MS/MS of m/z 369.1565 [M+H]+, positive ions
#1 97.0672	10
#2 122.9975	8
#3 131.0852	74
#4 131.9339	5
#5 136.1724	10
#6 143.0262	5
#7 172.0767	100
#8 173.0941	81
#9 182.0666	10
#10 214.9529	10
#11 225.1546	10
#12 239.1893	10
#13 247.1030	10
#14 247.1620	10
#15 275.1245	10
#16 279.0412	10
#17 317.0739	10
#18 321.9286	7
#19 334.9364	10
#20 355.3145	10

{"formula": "C19H20N4O4", "fragments": "172.0767 C11H10NO+", "smiles": "C1COCC(c2nnc(C)o2)N1C(=O)C(C)n1ccc2ccccc2c1=O", "instrument": "Bruker timsTOF Pro 2", "collision_energy": "20/40/60 eV combined", "ccs": "263.7"}
